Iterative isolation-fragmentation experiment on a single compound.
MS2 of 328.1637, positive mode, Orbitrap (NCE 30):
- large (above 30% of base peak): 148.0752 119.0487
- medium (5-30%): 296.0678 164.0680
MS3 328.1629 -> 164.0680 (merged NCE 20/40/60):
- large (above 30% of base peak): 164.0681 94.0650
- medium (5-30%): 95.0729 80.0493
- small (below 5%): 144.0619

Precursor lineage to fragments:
C16H21F3N3O+ -(C9H12N2O)-> C7H9F3N+
ADDUCT	[M+H]+
FORMULA	C16H20F3N3O
SMILES	NCCc1ccc(C(=O)NCC23CNCC2(C(F)(F)F)C3)cc1
